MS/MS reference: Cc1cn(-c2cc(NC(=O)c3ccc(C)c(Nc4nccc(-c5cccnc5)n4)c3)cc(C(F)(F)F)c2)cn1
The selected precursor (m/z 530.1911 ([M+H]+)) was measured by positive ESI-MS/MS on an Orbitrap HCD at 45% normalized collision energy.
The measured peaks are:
strong (>30%): 260.1062 261.1139 [C16H13N4+] 289.1093 [C17H13N4O+] 307.1198
medium (5-30%): 259.0982 [C16H11N4+]
